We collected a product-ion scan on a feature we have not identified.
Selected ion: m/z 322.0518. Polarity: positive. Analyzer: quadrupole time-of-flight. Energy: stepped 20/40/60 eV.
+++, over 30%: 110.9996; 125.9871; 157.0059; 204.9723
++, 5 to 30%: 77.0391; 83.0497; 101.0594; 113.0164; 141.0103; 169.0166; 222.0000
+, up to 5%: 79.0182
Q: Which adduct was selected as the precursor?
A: [M+H]+
Q: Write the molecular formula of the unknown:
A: C12H16ClNO5S
Q: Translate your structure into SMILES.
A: COc1ccc(S(=O)(=O)NC2CC(O)C(O)C2)cc1Cl
